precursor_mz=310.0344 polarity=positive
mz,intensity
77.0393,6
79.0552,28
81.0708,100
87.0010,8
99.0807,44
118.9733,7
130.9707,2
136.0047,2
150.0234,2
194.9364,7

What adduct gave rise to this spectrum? [M+H]+. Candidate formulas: C11H16ClNO3S2 (+3.6 ppm), C10H8F4N3O2P (-6.2 ppm), C6H17Cl2N5OS2 (+6.4 ppm); 72 CHNOPSFCl formulas within 10 ppm. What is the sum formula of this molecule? C11H16ClNO3S2. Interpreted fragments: 99.0807 C6H11O+, 81.0708 C6H9+, 79.0552 C6H7+. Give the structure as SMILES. Cc1cc(S(=O)(=O)NC2CCCOCC2)sc1Cl. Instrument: Bruker timsTOF Pro 2. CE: stepped 20/40/60 eV.
